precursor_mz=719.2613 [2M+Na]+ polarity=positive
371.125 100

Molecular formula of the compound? C17H21ClN4O2. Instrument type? Bruker timsTOF Pro 2. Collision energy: 20 eV. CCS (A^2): 262.1.
